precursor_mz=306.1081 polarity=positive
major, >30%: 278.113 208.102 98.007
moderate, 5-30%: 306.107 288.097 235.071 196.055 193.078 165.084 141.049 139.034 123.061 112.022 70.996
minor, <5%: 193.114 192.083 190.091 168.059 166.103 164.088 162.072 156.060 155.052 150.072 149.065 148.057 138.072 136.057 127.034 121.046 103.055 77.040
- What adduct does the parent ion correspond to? [M+H]+
- Formulas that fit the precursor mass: C15H16FN3OS (+3.3 ppm), C17H14F3NO (-6.3 ppm), C10H16F5N3S (+7.6 ppm); 44 CHNOPSFCl formulas within 10 ppm
- Provide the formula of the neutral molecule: C15H16FN3OS
- Label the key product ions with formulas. 278.113 C14H17FN3S+, 208.102 C11H13FN2O+, 196.055 C8H10N3OS+, 193.078 C10H10FN2O+, 123.061 C8H8F+
- Structure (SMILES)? Cc1cc(F)ccc1C1C(=O)NCCN1Cc1cscn1
- Instrument: Bruker timsTOF Pro 2
- Which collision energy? 20/40/60 eV combined
- CCS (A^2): 167.7
